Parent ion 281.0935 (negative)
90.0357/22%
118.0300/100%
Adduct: [M-H]-
Formula: C16H14N2O3
Precursor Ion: C16H13N2O3-
Smiles: COc1ccc(NC(=O)COc2ccccc2C#N)cc1
Instrument: Bruker timsTOF Pro 2
Collision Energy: 60 eV
Ccs: 171.1
